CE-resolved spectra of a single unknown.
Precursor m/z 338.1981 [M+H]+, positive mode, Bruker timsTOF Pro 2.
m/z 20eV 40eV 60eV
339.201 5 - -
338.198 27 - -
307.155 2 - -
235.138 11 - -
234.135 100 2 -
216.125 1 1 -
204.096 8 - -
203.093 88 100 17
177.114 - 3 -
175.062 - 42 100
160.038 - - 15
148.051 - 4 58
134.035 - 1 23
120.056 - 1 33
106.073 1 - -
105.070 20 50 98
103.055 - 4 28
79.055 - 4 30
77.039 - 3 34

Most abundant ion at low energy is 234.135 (C11H16N5O+); at high energy it is 175.062 (C8H7N4O+).
Fragments: 234.135 C11H16N5O+, 203.093 C10H11N4O+, 175.062 C8H7N4O+, 148.051 C7H6N3O+, 120.056 C6H6N3+, 105.070 C8H9+, 103.055 C8H7+, 79.055 C6H7+
Formula: C19H23N5O
Smiles: CCn1cc(C(=O)N(C)C(C)c2ccccc2)c(-c2cnn(C)c2)n1
